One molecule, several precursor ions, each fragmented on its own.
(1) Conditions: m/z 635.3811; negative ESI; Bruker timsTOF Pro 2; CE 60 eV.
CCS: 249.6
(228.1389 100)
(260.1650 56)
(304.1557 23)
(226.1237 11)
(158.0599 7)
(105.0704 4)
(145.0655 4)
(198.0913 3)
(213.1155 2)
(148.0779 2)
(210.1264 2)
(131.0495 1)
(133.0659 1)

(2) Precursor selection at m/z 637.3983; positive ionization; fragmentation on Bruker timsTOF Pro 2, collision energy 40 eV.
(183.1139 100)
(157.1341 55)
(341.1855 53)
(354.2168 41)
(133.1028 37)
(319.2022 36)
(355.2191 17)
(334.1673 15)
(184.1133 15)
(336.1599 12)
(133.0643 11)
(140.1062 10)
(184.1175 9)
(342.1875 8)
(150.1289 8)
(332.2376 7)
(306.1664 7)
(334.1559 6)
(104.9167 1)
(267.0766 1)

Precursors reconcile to 318.1942 from 635.3811 as [2M-H]-; 318.1955 from 637.3983 as [2M+H]+.
What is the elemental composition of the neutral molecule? C18H26N2O3. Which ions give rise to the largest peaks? from the [2M+H]+ precursor, 319.2022 C18H27N2O3+, 183.1139 C9H15N2O2+, 157.1341 C8H17N2O+, 133.1028 C10H13+, 133.0643 C9H9O+. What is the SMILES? c1ccc(OCC)c(C(CC(=O)N2CCCCC2)NC(C)=O)c1.
